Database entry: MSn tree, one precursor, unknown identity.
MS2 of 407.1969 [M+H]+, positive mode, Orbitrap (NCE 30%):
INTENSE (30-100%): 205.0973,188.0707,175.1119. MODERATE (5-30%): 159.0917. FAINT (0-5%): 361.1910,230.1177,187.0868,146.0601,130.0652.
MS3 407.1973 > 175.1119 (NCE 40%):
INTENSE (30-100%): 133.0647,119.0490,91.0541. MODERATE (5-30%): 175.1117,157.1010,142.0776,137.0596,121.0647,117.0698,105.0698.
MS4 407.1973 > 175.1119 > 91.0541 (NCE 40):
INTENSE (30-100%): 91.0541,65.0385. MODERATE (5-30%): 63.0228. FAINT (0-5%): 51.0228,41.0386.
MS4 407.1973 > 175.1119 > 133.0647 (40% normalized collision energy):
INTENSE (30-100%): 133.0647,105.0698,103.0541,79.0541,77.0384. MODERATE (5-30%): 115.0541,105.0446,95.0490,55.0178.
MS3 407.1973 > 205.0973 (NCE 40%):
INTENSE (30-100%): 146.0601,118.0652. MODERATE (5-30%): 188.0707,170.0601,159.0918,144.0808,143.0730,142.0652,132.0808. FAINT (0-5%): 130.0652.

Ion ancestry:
C24H27N2O4+ -(C12H12N2O3)-> C12H15O+ -(C5H8O)-> C7H7+
C24H27N2O4+ -(C12H12N2O3)-> C12H15O+ -(C3H6)-> C9H9O+
C24H27N2O4+ -(C13H14O2)-> C11H13N2O2+
FORMULA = C24H26N2O4
CLASS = Organic acids and derivatives > Carboxylic acids and derivatives
NAME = N-((2,2-dimethyl-3,4-dihydro-2H-1-benzopyran-6-yl)acetyl)-L-tryptophan
SMILES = c1(CC(NC(=O)Cc2ccc3c(c2)CCC(C)(C)O3)C(=O)O)c[nH]c2ccccc12
